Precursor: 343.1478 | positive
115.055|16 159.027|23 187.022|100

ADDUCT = [M+H]+
CANDIDATE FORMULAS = C19H22N2O2S (+0.9 ppm), C9H17F3N8O3 (+8.6 ppm), C11H23FN4O5S (+9.4 ppm); 66 CHNOPSFCl formulas within 10 ppm
FORMULA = C19H22N2O2S
NAME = N-ethyl-1-(4-phenylthiophene-3-carbonyl)piperidine-4-carboxamide
SMILES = CCNC(=O)C1CCN(C(=O)c2cscc2-c2ccccc2)CC1
INSTRUMENT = Bruker timsTOF Pro 2
COLLISION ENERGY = 40 eV
CCS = 180.7
